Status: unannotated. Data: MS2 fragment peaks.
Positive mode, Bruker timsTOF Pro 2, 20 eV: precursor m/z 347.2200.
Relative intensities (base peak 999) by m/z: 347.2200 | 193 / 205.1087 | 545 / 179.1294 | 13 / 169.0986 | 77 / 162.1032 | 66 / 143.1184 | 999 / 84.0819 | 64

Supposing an [M+H]+ ion, M works out to 347.2200 - 1.0073 = 346.2127 Da.
With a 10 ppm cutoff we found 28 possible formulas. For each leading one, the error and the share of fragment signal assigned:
C17H26N6O2 +2.9 ppm, 100%
C16H30N2O6 +6.7 ppm, 96%
C12H24F2N10 -7.6 ppm, 96%
C15H25F3N6 +9.9 ppm, 96%
Final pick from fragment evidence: C17H26N6O2, at +2.9 ppm, RDBE 8.
Annotated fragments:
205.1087 C10H13N4O+, loss of C7H14N2O
169.0986 C8H13N2O2+, loss of C9H14N4
162.1032 C9H12N3+, loss of C8H15N3O2
143.1184 C7H15N2O+, loss of C10H12N4O
84.0819 C5H10N+, loss of C12H17N5O2; tetrahydropyridinium (piperidine type)
Cleaved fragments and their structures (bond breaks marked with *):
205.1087 *C(=O)NC1CCN(c2ncccn2)CC1
169.0986 *C(=O)N1CCCC(NC(C)=O)C1
162.1032 *C1CCN(c2ncccn2)CC1
143.1184 *N1CCCC(NC(C)=O)C1
Hence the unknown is CC(=O)NC1CCCN(C(=O)NC2CCN(c3ncccn3)CC2)C1, corresponding to C17H26N6O2.
